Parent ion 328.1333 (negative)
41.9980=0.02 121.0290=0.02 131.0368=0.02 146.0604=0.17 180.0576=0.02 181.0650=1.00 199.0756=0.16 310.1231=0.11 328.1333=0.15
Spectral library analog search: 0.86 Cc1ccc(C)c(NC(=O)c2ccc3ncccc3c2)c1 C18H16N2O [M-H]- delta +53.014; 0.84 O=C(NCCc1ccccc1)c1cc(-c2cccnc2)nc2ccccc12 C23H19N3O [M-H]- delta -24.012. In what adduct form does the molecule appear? [M-H]-. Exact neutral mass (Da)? 329.1416. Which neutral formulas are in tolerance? C14H29ClFNS2 (-2.5 ppm), C22H19NO2 (-3.0 ppm), C13H21FN5O2P (-3.4 ppm), C15H24NO5P (+4.2 ppm); 22 CHNOPSFCl formulas within 5 ppm. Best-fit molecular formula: C22H19NO2. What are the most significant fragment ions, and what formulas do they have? 310.1231 C22H16NO-; 181.0650 C13H9O-; 146.0604 C9H8NO-. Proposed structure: CCc1ccccc1NC(=O)c1ccc(C(=O)c2ccccc2)cc1. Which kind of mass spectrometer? Orbitrap ID-X. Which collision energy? NCE 45.
